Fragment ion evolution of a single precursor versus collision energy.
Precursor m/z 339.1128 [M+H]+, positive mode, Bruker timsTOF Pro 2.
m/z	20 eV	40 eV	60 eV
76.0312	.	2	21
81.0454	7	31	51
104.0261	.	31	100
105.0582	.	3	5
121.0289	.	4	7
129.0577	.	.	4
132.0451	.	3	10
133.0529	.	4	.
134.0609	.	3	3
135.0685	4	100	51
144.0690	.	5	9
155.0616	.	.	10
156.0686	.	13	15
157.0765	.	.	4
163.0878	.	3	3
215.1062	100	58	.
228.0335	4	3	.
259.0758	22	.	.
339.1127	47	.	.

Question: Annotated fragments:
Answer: 259.0758 C10H15N2O4S+, 132.0451 C8H6NO+, 81.0454 C4H5N2+, 76.0312 C6H4+
Question: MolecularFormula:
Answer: C14H18N4O4S
Question: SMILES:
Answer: CON(C)S(=O)(=O)c1ccc(C(=O)N(C)Cc2ncc[nH]2)cc1
